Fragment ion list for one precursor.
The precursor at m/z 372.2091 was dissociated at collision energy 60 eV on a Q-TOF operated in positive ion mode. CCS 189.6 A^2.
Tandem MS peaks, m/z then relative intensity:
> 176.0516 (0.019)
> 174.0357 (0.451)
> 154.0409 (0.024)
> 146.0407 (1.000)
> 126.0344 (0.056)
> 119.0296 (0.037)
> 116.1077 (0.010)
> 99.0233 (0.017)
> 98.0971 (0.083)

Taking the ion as [M+H]+, the neutral mass is 372.2091 - 1.0073 = 371.2018 Da.
Accurate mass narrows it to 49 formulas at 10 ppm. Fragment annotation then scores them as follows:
C18H27F2N3O3 -0.6 ppm, 96%
C14H26FN9S +0.6 ppm, 95%
C13H33N5O3S2 -1.8 ppm, 91%
C21H26FN3O2 +2.5 ppm, 100%
C13H25N9O4 -3.0 ppm, 94%
The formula C21H26FN3O2 best accounts for the observed fragments, at +2.5 ppm and RDBE 10.
Annotated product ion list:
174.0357 C10H5FNO+, loss of C11H22N2O
146.0407 C9H5FN+, loss of C12H22N2O2
126.0344 C9H4N+, loss of C12H23FN2O2
98.0971 C6H12N+, loss of C15H15FN2O2
Observed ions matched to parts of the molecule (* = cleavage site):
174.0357 *C(=O)c1cnc2ccc(F)cc2c1
146.0407 *c1cnc2ccc(F)cc2c1
126.0344 *c1ccc2ncc(*)cc2c1
98.0971 *CCN1CCCC1
The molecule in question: 6-fluoro-3-{4-[2-(pyrrolidin-1-yl)ethoxy]piperidine-1-carbonyl}quinoline (C21H26FN3O2), SMILES O=C(c1cnc2ccc(F)cc2c1)N1CCC(OCCN2CCCC2)CC1.
